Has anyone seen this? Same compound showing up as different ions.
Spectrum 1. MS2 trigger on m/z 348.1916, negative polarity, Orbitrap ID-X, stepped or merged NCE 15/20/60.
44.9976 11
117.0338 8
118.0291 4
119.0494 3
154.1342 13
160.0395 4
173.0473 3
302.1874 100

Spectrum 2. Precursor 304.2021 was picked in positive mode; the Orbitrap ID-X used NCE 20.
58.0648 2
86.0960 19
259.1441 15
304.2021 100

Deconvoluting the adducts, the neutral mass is 303.1934 from 348.1916 as [M+HCOO]-; 303.1948 from 304.2021 as [M+H]+.
formula: C17H25N3O2
fragments: from the [M+HCOO]- precursor, 160.0395 C9H6NO2-, 119.0494 C8H7O-, 117.0338 C8H5O-
class: Phenylpropanoids and polyketides > Coumarins and derivatives
smiles: CN(C)CCCNCCCNc1cc(=O)oc2ccccc12
